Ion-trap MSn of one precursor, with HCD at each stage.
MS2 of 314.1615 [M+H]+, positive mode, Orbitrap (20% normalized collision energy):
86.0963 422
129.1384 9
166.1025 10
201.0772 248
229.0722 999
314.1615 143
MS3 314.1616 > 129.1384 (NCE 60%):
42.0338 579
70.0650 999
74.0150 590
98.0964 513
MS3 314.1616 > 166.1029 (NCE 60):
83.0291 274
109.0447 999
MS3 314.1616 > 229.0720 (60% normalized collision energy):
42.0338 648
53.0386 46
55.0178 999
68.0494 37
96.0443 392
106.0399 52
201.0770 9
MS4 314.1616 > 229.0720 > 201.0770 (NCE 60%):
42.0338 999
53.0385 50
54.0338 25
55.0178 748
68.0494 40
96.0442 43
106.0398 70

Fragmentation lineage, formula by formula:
C16H20N5O2+ -(C5H11N)-> C11H9N4O2+ -(CO)-> C10H9N4O+
Provide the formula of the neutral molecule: C16H19N5O2
Proposed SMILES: c1ccnc(-c2nc(C)c(CC(=O)N3CCC(C)C3)c(=O)[nH]2)n1
